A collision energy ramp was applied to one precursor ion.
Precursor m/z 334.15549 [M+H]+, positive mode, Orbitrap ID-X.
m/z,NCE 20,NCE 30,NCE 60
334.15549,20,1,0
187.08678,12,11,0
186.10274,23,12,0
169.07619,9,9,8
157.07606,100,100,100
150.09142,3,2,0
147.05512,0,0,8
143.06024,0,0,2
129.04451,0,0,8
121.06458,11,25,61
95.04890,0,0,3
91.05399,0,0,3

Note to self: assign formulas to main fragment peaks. 186.10274 C11H12N3+, 157.07606 C10H9N2+, 121.06458 C8H9O+. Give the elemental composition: C20H19N3O2. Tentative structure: COc1ccc(CC(=O)N2CC(c3cnc4ccccc4n3)C2)cc1.
